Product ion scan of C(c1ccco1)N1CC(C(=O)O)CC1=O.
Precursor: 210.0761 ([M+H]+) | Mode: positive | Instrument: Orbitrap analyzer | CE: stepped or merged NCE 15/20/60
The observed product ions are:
<mz>42.0337 53.0383 68.0492 81.0332 85.0280 96.0442 142.0499 210.0765</mz>
<intensity>0.07 0.27 0.09 0.47 0.03 0.03 1.00 0.03</intensity>
